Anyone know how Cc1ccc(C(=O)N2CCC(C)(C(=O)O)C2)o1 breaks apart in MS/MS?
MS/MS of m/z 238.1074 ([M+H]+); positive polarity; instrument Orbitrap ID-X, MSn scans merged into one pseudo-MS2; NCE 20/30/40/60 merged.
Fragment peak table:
51.0230:3 53.0386:57 84.0807:5 109.0284:100 192.1020:23 238.1077:29
